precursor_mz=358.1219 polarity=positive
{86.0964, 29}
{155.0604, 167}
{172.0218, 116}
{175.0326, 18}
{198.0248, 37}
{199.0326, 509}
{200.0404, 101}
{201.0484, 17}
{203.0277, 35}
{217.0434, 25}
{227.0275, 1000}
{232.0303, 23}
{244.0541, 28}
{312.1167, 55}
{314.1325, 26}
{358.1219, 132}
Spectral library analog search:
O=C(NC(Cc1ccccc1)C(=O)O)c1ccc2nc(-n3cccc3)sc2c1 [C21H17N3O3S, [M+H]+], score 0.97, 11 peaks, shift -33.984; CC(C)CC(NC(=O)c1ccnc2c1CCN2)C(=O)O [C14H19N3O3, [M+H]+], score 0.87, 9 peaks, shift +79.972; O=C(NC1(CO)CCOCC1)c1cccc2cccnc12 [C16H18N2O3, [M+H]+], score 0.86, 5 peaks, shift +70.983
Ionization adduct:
[M+H]+
Candidate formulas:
C18H19N3O3S (-0.2 ppm), C13H20ClN7OS (+2.1 ppm), C14H22ClF2NO5 (-2.3 ppm), C15H20FN3O4S (-3.4 ppm), C20H20ClNO3 (+4.1 ppm); 43 CHNOPSFCl formulas within 5 ppm
Formula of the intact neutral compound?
C18H19N3O3S
From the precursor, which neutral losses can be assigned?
CH2O2 (formic acid (or H2O + CO)) to 312.1167
Informative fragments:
86.0964 = leucine/isoleucine immonium
What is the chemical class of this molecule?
Amino acids, peptides, and analogues
Propose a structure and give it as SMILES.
CCC(C)C(NC(=O)c1ccc2nc(-n3cccc3)sc2c1)C(=O)O
Which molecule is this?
N-{[2-(1H-Pyrrol-1-yl)-1,3-benzothiazol-6-yl]carbonyl}-L-isoleucine
Instrument:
Orbitrap ID-X
Collision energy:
NCE 20/30/60 merged
